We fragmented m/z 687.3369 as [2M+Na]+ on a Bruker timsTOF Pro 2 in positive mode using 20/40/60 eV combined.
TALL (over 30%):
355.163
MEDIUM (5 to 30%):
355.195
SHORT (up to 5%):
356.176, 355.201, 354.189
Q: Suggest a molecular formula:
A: C18H24N2O4
Q: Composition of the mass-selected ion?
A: C36H48N4NaO8+
